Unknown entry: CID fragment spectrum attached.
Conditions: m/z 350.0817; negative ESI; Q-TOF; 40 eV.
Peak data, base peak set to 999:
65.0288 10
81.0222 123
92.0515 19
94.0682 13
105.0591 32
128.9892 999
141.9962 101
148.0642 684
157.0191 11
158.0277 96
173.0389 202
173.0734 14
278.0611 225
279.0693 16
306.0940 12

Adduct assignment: [M-H]-
Elemental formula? C15H17N3O5S
What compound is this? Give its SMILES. CCn1cc(S(=O)(=O)N(C)c2ccc(C(N)=O)cc2)cc1C(=O)O
Which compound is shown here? 4-[(4-carbamoylphenyl)(methyl)sulfamoyl]-1-ethyl-1H-pyrrole-2-carboxylic acid
